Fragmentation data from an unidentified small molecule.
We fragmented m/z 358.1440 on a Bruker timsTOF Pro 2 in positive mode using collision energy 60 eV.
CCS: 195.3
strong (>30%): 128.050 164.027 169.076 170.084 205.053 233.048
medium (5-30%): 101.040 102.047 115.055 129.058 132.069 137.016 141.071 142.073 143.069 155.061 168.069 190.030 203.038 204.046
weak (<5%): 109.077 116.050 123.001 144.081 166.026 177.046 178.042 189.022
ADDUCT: [M+H]+
NEUTRAL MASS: 357.1356
PRECURSOR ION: C18H21ClN5O+
FRAGMENTS: 233.048 C12H10ClN2O+, 205.053 C11H10ClN2+, 170.084 C11H10N2+, 169.076 C11H9N2+, 128.050 C9H6N+
FORMULA: C18H20ClN5O
RDBE: 11
GROUPS: amide, benzene ring, pyrazole, aryl chloride
SMILES: Cc1nn(-c2ccc(C(=O)NCCCn3cccn3)cc2)c(C)c1Cl
NAME: 4-(4-chloro-3,5-dimethyl-1H-pyrazol-1-yl)-N-[3-(1H-pyrazol-1-yl)propyl]benzamide
